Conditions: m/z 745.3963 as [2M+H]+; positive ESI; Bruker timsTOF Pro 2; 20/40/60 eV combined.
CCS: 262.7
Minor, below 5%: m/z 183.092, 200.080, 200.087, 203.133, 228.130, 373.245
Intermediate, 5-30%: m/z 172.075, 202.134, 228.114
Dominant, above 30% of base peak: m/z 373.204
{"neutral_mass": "372.1950", "formula": "C23H24N4O", "smiles": "Cc1ccc2[nH]c(C(=O)N3CCC(c4c[nH]c5ncccc45)CC3)cc2c1C"}
